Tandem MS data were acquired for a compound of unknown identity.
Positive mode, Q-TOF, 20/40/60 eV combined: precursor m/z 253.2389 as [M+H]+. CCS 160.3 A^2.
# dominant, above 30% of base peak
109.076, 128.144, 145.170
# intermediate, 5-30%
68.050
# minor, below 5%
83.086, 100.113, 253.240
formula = C14H28N4
smiles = Cc1n[nH]c(C)c1CNCC(CC(C)C)N(C)C
